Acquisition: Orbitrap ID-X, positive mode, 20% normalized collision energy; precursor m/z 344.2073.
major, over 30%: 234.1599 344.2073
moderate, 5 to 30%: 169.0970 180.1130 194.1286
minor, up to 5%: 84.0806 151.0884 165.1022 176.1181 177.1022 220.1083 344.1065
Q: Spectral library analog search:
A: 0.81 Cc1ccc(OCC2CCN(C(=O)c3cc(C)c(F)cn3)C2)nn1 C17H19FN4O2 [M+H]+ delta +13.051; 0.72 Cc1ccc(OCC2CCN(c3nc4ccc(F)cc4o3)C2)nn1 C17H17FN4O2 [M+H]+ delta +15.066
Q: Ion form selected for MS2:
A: [M+H]+
Q: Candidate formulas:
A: C13H26ClN9 (+0.2 ppm), C13H25F4N5O (+1.5 ppm), C18H25N5O2 (-2.3 ppm), C16H24F3N5 (+4.8 ppm); 15 CHNOPSFCl formulas within 5 ppm
Q: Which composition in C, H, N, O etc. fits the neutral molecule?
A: C18H25N5O2
Q: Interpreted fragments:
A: 234.1599 C13H20N3O+; 194.1286 C10H16N3O+; 180.1130 C9H14N3O+; 177.1022 C10H13N2O+; 84.0806 C5H10N+
Q: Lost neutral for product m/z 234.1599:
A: C5H6N2O
Q: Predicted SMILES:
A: Cc1ccc(OCC2CCN(C(=O)c3cc(C(C)(C)C)[nH]n3)C2)nn1
